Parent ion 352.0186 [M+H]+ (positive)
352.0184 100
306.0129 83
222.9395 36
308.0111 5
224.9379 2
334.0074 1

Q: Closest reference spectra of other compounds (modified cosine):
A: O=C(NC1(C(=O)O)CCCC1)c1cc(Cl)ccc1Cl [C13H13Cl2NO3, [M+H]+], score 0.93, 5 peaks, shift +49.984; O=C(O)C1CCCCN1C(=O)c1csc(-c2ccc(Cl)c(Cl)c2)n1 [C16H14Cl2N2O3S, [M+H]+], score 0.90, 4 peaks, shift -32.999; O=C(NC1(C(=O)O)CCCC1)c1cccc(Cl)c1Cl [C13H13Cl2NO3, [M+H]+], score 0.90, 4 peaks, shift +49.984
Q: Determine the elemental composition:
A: C15H14BrNO4
Q: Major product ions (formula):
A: 306.0129 C14H13BrNO2+, 222.9395 C9H4BrO2+
Q: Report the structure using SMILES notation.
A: CC1(C(=O)O)CCN(C(=O)c2cc3cccc(Br)c3o2)C1
Q: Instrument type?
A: Bruker timsTOF Pro 2
Q: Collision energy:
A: 20 eV
Q: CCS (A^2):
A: 171.5
